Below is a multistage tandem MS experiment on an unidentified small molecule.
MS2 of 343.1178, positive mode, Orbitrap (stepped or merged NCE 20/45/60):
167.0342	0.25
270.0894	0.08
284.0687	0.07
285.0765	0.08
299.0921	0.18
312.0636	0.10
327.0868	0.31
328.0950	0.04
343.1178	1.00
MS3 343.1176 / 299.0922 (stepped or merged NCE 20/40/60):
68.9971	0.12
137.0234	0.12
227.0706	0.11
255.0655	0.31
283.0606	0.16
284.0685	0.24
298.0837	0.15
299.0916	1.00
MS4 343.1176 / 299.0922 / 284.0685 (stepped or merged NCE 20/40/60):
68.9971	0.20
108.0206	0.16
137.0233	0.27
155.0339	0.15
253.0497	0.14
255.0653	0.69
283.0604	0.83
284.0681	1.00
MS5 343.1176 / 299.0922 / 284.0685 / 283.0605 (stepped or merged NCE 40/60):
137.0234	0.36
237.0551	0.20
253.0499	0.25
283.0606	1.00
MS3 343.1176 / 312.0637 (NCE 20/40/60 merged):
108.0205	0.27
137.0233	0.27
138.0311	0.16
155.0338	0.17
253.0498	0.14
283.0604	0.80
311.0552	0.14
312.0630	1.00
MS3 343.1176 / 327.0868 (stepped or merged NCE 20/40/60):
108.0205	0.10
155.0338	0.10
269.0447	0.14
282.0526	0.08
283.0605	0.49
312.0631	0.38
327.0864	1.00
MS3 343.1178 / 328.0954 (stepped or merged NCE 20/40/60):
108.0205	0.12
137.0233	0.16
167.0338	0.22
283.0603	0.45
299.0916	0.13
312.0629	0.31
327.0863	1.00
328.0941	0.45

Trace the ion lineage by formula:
C19H19O6+, minus C2H4O gives C17H15O5+, minus CH3 gives C16H12O5+, minus H gives C16H11O5+
C19H19O6+, minus C2H7 gives C17H12O6+
C19H19O6+, minus CH4 gives C18H15O6+
C19H19O6+, minus CH3 gives C18H16O6+
Which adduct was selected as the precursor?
[M+H]+
Which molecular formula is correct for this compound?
C19H18O6
Is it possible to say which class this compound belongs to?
Phenylpropanoids and polyketides > Flavonoids > O-methylated flavonoids
What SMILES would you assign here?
COc1cc(OC)c2c(=O)cc(-c3ccc(OC)c(OC)c3)oc2c1
So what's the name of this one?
5,7,3',4'-Tetramethoxyflavone
Source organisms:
Kaempferia parviflora, Boesenbergia rotunda, Piper porphyrophyllum, Piper cubeba
